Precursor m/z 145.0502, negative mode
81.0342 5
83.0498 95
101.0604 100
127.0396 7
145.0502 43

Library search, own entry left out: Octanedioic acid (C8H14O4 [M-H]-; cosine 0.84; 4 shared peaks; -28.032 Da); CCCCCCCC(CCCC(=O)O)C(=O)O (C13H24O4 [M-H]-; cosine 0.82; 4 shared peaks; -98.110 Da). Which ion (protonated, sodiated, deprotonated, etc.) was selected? [M-H]-. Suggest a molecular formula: C6H10O4. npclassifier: Fatty acids / Fatty Acids and Conjugates / Dicarboxylic acids. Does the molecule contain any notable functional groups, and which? carboxylic acid. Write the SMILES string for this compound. O=C(O)CCCCC(=O)O. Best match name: adipic acid. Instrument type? Orbitrap ID-X. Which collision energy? 20% (normalized).
